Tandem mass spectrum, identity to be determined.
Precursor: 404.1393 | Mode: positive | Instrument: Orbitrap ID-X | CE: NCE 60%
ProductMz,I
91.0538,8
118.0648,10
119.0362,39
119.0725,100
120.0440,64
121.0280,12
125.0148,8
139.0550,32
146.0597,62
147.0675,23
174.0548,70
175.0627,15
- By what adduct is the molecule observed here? [M+H]+
- Which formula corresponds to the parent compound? C23H18FN3O3
- Structure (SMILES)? n1c(-c2ccccc2)noc1-c1ccc(NC(=O)C(C)Oc2ccccc2F)cc1
- So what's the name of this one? 2-(2-fluorophenoxy)-N-[4-(3-phenyl-1,2,4-oxadiazol-5-yl)phenyl]propanamide
